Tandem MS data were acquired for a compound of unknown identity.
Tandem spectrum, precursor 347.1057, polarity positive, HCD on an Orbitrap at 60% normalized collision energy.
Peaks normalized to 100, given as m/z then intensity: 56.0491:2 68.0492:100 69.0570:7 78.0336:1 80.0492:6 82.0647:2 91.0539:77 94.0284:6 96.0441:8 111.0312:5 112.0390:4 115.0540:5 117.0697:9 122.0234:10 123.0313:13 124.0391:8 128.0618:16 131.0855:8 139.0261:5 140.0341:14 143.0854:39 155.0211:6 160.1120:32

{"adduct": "[M+H]+", "formula": "C17H18N2O4S", "smiles": "O=C(O)c1cncc(S(=O)(=O)N2CCC(Cc3ccccc3)C2)c1"}
